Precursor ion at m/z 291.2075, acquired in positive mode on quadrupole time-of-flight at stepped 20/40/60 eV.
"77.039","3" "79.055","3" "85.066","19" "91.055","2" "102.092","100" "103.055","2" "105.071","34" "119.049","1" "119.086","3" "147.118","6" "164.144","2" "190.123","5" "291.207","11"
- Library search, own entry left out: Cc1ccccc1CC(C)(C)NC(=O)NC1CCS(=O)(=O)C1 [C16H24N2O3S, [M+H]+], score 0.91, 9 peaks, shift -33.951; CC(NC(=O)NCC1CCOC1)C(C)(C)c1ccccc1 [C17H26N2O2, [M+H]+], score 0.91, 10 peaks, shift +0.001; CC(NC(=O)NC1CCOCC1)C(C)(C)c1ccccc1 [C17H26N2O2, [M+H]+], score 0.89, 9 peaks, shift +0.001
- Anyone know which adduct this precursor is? [M+H]+
- Possible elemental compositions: C10H26N8S (+0.4 ppm), C14H27FN2O3 (-1.2 ppm), C17H26N2O2 (+2.7 ppm), C16H31ClO2 (-3.6 ppm), C12H24F2N6 (-9.7 ppm); 9 CHNOPSFCl formulas within 10 ppm
- Based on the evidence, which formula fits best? C17H26N2O2
- Interpreted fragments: 190.123 C12H16NO+, 147.118 C11H15+, 119.086 C9H11+, 102.092 C5H12NO+, 85.066 C5H9O+
- Identify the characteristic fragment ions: 77.039 = phenyl
- Structure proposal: Cc1ccc(C(C)(C)CNC(=O)NC2CCOCC2)cc1
